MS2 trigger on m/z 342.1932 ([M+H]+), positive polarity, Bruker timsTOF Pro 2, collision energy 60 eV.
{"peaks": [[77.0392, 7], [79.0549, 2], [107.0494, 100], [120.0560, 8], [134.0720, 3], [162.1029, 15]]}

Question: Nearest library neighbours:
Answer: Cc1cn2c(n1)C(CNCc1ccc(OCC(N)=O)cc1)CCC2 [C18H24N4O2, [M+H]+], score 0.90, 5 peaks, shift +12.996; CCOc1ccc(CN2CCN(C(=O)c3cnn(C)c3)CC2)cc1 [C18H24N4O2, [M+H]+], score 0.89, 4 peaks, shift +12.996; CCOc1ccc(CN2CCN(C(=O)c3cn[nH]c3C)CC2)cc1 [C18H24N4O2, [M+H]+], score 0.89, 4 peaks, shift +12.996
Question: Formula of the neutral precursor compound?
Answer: C18H23N5O2
Question: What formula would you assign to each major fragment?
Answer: 162.1029 C9H12N3+, 134.0720 C7H8N3+, 120.0560 C6H6N3+, 107.0494 C7H7O+, 77.0392 C6H5+
Question: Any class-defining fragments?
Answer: 107.0494 = hydroxybenzyl, 77.0392 = phenyl
Question: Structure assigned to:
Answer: 2-{4-[({[1-(pyridazin-3-yl)pyrrolidin-2-yl]methyl}amino)methyl]phenoxy}acetamide
Question: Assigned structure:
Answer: NC(=O)COc1ccc(CNCC2CCCN2c2cccnn2)cc1
